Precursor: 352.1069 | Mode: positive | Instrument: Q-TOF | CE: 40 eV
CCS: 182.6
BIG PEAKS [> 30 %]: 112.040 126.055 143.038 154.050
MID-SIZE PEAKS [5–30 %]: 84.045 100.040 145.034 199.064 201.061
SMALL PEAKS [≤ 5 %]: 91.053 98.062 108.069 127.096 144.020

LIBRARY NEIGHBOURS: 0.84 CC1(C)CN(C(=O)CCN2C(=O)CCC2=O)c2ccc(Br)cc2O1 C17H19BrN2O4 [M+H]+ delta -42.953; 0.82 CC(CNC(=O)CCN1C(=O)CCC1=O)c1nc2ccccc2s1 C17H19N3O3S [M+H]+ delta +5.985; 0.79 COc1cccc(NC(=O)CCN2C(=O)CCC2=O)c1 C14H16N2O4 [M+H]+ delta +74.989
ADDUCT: [M+H]+
FORMULA: C16H18ClN3O4
RDBE: 9
SMILES: CCC(=O)Nc1ccc(Cl)c(NC(=O)CCN2C(=O)CCC2=O)c1
NAME: N-(2-chloro-5-propanamidophenyl)-3-(2,5-dioxopyrrolidin-1-yl)propanamide
